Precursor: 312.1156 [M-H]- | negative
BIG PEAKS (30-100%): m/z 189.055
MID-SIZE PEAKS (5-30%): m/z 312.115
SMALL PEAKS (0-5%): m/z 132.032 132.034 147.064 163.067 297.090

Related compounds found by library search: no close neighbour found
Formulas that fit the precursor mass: C17H16FN3O2 (+0.7 ppm), C14H20ClF4N (+2.7 ppm), C20H15N3O (+4.4 ppm), C15H21FNO3P (-4.6 ppm), C12H22F2NO4P (-8.2 ppm); 35 CHNOPSFCl formulas within 10 ppm
What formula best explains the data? C17H16FN3O2
Fragmentation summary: 297.090 C16H12FN3O2-; 189.055 C9H7N3O2-
What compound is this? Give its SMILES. COc1ccc(-c2nnc(NCc3ccc(F)c(C)c3)o2)cc1
Which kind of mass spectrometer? Bruker timsTOF Pro 2
Energy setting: 20 eV
CCS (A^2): 183.1
